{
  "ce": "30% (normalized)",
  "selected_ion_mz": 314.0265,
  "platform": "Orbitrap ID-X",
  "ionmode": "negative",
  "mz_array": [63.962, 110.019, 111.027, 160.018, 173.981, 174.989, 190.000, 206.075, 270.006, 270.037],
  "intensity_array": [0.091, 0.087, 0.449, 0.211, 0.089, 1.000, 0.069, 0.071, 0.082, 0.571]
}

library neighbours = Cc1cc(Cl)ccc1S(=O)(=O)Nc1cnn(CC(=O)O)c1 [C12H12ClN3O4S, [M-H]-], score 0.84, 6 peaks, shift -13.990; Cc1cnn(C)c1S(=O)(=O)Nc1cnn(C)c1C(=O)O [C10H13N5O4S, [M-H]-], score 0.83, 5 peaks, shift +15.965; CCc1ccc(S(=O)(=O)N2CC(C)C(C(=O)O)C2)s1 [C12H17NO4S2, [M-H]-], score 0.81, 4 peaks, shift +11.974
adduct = [M-H]-
formula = C11H13N3O4S2
precursor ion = C11H12N3O4S2-
fragments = 270.037 C10H12N3O2S2-, 174.989 C6H7O2S2-, 160.018 C4H6N3O2S-, 111.027 C6H7S-, 63.962 O2S-
smiles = c1c(C)sc(C)c1S(=O)(=O)Nc1cnn(CC(=O)O)c1
